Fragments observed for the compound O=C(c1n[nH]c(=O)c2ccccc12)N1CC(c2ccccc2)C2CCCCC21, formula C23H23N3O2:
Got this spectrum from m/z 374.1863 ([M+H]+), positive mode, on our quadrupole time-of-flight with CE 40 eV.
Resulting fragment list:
S (over 30%): m/z 173.0350 [C9H5N2O2+] 145.0404 [C8H5N2O+]
M (5 to 30%): m/z 117.0708 [C9H9+] 202.0619 [C10H8N3O2+] 143.0861 [C11H11+] 91.0550 [C7H7+] 266.1294 [C16H16N3O+] 129.0698 [C10H9+]
W (up to 5%): m/z 115.0552 [C9H7+] 292.1084 [C17H14N3O2+] 190.0619 [C9H8N3O2+] 81.0713 [C6H9+]
